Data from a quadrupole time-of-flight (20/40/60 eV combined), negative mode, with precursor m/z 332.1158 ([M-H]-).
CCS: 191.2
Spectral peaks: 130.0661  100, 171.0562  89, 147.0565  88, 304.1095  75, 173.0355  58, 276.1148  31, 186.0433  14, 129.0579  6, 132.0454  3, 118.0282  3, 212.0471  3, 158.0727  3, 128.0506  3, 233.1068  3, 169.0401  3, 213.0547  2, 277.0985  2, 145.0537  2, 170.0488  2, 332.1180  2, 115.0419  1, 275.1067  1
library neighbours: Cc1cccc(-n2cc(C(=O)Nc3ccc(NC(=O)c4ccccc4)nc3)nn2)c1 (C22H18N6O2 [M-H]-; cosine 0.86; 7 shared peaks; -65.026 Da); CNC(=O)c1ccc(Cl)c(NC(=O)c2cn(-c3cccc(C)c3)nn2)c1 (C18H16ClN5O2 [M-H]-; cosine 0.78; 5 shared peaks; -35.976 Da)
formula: C18H15N5O2
fragments: 304.1095 C18H14N3O2-, 276.1148 C17H14N3O-, 173.0355 C9H5N2O2-, 171.0562 C10H7N2O-, 147.0565 C8H7N2O-, 132.0454 C8H6NO-, 118.0282 C7H4NO-
smiles: Cc1cccc(-n2cc(C(=O)Nc3ccc4c(c3)C(=O)NC4)nn2)c1
